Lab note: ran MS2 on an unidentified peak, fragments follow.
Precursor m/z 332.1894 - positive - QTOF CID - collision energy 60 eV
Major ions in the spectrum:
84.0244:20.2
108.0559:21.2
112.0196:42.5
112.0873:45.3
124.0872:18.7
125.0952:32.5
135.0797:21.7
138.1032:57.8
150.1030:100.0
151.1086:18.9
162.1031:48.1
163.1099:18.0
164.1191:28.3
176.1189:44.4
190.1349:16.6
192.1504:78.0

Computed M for [M+H]+: 332.1894 - 1.0073 = 331.1821
Mass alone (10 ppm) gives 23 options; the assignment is C17H22FN5O, error +3.9 ppm, RDBE 9.
With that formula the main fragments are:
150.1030 C8H12N3+, loss of C9H11FN2O
124.0872 C6H10N3+, loss of C11H13FN2O
112.0873 C5H10N3+, loss of C12H13FN2O
112.0196 C5H3FNO+, loss of C12H20N4
108.0559 C5H6N3+, loss of C12H17FN2O
84.0244 C4H3FN+, loss of C13H20N4O
Which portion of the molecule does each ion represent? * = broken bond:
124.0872 *C(*)c1nc(C(C)C)n[nH]1
112.0873 *c1nc(C(C)C)n[nH]1
112.0196 *C(=O)c1cc(F)c[nH]1
108.0559 *c1nc(C(C)C)n[nH]1
Formula C17H22FN5O - structure CC(C)c1n[nH]c(C2CN(C(=O)c3cc(F)c[nH]3)CC2C2CC2)n1.
